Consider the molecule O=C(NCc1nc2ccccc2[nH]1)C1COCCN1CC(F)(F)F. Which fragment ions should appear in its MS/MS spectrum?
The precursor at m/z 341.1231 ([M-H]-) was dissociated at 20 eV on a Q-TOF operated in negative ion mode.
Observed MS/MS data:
> 30 %: 341.1245	321.1180	301.1117	281.1056	251.0948	171.0571
5–30 %: 271.1004	254.0942	237.1160	236.0712	224.0824	210.1034	141.0464
≤ 5 %: 237.0786	226.0990	183.0572	168.0564	151.0513	131.0612	112.0399
CCS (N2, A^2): 177.9
